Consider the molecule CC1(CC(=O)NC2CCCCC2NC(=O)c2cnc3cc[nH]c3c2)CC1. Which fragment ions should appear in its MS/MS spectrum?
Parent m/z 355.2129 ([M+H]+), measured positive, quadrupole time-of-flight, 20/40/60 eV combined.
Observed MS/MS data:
98.0968 6.5% C6H12N+; 117.0451 56.5% C7H5N2+; 145.0401 100.0% C8H5N2O+; 162.0665 8.1% C8H8N3O+; 193.1702 4.9% C12H21N2+; 242.1288 7.4% C14H16N3O+; 259.1556 6.7% C14H19N4O+; 355.2136 57.4% C20H27N4O2+
CCS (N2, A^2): 192.7
